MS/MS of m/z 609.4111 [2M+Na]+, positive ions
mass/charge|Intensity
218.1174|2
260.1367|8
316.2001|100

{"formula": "C16H27N3O2", "precursor_ion": "C32H54N6NaO4+", "fragments": "316.2001 C16H27N3NaO2+, 260.1367 C12H19N3NaO2+", "smiles": "CC(C)(C)c1noc(CCC(=O)NC2CCCCC2C)n1", "instrument": "Bruker timsTOF Pro 2", "collision_energy": "40 eV", "ccs": "246.9"}
